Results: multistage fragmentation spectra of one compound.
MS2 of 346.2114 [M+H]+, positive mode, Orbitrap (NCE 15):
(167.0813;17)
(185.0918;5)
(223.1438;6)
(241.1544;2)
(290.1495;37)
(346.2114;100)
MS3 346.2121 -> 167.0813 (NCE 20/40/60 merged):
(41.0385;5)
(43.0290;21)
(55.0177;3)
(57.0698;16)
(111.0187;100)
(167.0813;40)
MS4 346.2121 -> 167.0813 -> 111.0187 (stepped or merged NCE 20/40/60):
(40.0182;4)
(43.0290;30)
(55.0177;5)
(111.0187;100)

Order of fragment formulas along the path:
C19H28N3O3+ -(C11H17NO)-> C8H11N2O2+ -(C4H8)-> C4H3N2O2+
Give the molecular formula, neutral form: C19H27N3O3. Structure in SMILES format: c1c(NC(=O)c2cn(CC(C)C)nc2OCC(C)C)cccc1OC.
